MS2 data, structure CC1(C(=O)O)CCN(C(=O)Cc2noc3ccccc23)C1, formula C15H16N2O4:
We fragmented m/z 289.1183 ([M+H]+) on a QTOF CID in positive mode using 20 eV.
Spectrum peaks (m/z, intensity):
(84.082 : 25)
(112.076 : 4)
(130.087 : 13)
(132.045 : 5)
(243.114 : 100)
(289.119 : 90)
Ion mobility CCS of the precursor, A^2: 165.5
